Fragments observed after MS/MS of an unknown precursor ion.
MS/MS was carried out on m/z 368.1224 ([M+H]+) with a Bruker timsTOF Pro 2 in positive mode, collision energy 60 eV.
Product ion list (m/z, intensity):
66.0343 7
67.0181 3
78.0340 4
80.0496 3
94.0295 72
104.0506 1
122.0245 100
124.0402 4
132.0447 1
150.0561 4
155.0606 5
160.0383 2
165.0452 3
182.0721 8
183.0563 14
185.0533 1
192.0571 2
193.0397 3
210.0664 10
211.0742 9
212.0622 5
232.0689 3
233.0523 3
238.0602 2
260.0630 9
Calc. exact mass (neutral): 367.1144. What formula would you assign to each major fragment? 260.0630 C13H8F2N3O+, 80.0496 C5H6N+, 78.0340 C5H4N+, 66.0343 C4H4N+. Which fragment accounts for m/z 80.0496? C5H6N+. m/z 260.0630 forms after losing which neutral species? C4H9FO2. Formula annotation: C17H16F3N3O3. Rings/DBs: 10. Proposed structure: CCOc1ncccc1C(=O)Nc1ccc(NC(C)=O)cc1C(F)(F)F.
